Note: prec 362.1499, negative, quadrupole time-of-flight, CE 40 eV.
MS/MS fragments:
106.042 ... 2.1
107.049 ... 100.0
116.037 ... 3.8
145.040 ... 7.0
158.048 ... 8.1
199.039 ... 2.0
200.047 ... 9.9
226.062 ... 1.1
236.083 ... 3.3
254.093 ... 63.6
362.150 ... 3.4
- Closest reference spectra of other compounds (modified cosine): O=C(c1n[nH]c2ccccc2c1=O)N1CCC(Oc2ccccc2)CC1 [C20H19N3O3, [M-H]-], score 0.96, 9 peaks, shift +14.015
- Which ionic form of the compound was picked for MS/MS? [M-H]-
- Composition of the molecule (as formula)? C21H21N3O3
- Label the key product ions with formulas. 254.093 C14H12N3O2-, 236.083 C14H10N3O-, 200.047 C10H6N3O2-, 145.040 C8H5N2O-, 107.049 C7H7O-
- Predicted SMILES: Cc1ccc(OC2CCN(C(=O)c3n[nH]c4ccccc4c3=O)CC2)cc1
- Which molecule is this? 3-[4-(4-methylphenoxy)piperidine-1-carbonyl]-1,4-dihydrocinnolin-4-one
